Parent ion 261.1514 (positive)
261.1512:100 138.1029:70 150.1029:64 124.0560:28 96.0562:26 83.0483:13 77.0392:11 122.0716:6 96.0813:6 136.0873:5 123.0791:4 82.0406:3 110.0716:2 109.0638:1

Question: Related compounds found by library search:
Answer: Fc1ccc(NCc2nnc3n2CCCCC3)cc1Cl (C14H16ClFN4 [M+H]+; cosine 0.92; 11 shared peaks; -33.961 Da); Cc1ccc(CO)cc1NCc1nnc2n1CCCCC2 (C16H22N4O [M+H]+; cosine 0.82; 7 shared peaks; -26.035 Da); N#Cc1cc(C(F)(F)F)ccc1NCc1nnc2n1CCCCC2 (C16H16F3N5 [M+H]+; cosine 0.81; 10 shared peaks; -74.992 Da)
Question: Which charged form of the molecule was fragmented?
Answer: [M+H]+
Question: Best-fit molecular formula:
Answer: C14H17FN4
Question: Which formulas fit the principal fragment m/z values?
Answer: 150.1029 C8H12N3+; 138.1029 C7H12N3+; 124.0560 C7H7FN+; 96.0562 C4H6N3+; 83.0483 C3H5N3+
Question: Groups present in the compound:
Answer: aniline nitrogen, benzene ring, aryl fluoride
Question: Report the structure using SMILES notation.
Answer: Fc1ccccc1NCc1nnc2n1CCCCC2
Question: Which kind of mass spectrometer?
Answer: Bruker timsTOF Pro 2
Question: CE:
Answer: 20/40/60 eV combined
Question: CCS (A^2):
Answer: 159.1
